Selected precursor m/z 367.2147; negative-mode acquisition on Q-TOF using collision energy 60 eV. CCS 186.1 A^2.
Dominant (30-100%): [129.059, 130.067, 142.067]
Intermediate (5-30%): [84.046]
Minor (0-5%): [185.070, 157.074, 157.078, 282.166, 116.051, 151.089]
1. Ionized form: [M-H]-
2. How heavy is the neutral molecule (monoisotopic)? 368.2212
3. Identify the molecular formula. C21H28N4O2
4. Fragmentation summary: 142.067 C10H8N-; 130.067 C9H8N-; 129.059 C9H7N-; 84.046 C4H6NO-
5. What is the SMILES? O=C1CCCN1CC1CCCCN1C(=O)NCCc1ccc2[nH]ccc2c1
